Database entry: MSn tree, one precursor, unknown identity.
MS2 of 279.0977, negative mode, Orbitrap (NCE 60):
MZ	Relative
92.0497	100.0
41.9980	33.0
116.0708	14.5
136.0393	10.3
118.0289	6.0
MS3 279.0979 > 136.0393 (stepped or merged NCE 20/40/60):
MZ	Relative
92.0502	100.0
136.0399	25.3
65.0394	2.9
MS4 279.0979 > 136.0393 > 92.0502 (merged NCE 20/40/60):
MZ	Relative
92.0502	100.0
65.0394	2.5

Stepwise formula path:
C13H15N2O5- -(C6H9NO3)-> C7H6NO2- -(CO2)-> C6H6N-
Q: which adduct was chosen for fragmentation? [M-H]-
Which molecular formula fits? C13H16N2O5
Output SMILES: CC(C)C(NC(=O)Nc1ccccc1C(=O)O)C(=O)O
